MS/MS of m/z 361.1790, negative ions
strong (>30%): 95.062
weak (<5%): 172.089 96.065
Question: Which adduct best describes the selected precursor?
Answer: [M-H]-
Question: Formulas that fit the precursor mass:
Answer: C19H26F4O2 (-1.7 ppm), C20H22N6O (+2.1 ppm), C16H28ClFN4O2 (-6.1 ppm), C9H28ClFN10S (-8.0 ppm), C13H27N6O4P (+8.7 ppm); 54 CHNOPSFCl formulas within 10 ppm
Question: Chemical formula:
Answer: C20H22N6O
Question: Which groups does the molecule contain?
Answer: amide; pyridine; pyrrolidine; pyrazole
Question: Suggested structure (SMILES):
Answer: n1(-c2ccc(C(=O)Nc3ccc(N4CCCC4)nc3)cn2)nc(C)cc1C
Question: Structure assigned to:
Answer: 6-(3,5-dimethyl-1H-pyrazol-1-yl)-N-[6-(pyrrolidin-1-yl)pyridin-3-yl]pyridine-3-carboxamide
Question: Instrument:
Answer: Bruker timsTOF Pro 2
Question: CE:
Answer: 60 eV
Question: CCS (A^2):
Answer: 204.6
